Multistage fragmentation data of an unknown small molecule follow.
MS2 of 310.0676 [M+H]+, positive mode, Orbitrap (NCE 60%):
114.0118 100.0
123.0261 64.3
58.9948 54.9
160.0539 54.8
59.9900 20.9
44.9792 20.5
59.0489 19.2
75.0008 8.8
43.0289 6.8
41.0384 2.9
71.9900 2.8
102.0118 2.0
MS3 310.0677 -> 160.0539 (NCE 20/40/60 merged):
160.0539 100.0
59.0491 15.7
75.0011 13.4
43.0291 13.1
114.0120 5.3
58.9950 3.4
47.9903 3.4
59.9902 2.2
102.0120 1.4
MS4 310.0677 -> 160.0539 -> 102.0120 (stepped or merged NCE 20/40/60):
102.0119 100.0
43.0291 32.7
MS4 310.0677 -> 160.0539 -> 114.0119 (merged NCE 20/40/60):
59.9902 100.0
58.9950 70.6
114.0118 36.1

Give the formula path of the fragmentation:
C13H16N3O2S2+ -(C8H6OS)-> C5H10N3OS+ -(C3H6O)-> C2H4N3S+
C13H16N3O2S2+ -(C8H6OS)-> C5H10N3OS+ -(C2H6O)-> C3H4N3S+
Q: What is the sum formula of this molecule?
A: C13H15N3O2S2
Q: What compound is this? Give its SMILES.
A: CCOCc1nnc(NC(=O)CSc2ccccc2)s1
